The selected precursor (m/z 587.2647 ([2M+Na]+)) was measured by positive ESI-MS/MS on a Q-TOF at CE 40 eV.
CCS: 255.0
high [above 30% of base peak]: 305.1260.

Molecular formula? C17H18N2O2. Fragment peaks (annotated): 305.1260 C17H18N2NaO2+.
